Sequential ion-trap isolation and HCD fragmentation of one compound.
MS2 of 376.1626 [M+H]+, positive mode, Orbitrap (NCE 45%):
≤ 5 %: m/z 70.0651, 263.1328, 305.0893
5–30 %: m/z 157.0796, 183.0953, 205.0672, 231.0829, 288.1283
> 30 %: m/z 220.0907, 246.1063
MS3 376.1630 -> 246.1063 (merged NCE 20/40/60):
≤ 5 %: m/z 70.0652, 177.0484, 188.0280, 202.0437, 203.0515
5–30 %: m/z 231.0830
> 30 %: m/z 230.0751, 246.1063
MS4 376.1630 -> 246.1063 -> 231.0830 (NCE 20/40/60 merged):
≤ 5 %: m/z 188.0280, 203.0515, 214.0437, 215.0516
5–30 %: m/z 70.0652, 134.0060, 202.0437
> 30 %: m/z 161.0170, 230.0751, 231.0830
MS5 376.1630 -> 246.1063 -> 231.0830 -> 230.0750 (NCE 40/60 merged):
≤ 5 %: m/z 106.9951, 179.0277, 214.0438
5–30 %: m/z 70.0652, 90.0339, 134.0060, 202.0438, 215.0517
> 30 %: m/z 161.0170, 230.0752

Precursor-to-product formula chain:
C18H26N5S2+ -(C5H10N2S)-> C13H16N3S+ -(CH3)-> C12H13N3S+ -(H)-> C12H12N3S+
Formula: C18H25N5S2
Smiles: CC(C)c1cc2c(N3CCN(C4=NCC(C)(C)S4)CC3)ncnc2s1
Name: MI-3
